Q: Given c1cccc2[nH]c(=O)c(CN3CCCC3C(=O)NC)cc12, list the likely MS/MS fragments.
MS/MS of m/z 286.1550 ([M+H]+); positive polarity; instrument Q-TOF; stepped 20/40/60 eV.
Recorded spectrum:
Mz 77.039; rel_int 0.04; label C6H5+ / Mz 103.055; rel_int 0.13 / Mz 115.055; rel_int 0.09 / Mz 128.050; rel_int 0.07; label C9H6N+ / Mz 130.066; rel_int 0.61; label C9H8N+ / Mz 158.061; rel_int 1.00; label C10H8NO+ / Mz 227.118; rel_int 0.44; label C14H15N2O+ / Mz 286.156; rel_int 0.23; label C16H20N3O2+
